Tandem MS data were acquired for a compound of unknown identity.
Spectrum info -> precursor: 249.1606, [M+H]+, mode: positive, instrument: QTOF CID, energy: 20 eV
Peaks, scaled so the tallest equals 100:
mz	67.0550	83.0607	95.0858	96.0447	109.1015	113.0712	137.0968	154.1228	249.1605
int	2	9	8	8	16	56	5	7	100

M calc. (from [M+H]+): 249.1606 - 1.0073 = 248.1533 Da
10 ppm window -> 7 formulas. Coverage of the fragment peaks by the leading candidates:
C11H21FN2O3 -1.2 ppm, 86%
C12H25O3P -3.3 ppm, 22%
C14H20N2O2 +3.4 ppm, 98%
C9H21ClN6 +6.9 ppm, 29%
C7H17FN8O +9.6 ppm, 73%
Since C14H20N2O2 explains more fragment intensity than any rival, it was chosen (+3.4 ppm, RDBE 6).
Top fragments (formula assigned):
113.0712 C5H9N2O+, loss of C9H12O
109.1015 C8H13+, loss of C6H8N2O2
95.0858 C7H11+, loss of C7H10N2O2
83.0607 C4H7N2+, loss of C10H14O2
The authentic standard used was 5-({bicyclo[2.2.1]heptan-2-yl}methyl)-3-(oxolan-3-yl)-1,2,4-oxadiazole, C14H20N2O2, SMILES C1CC(c2noc(CC3CC4CCC3C4)n2)CO1.
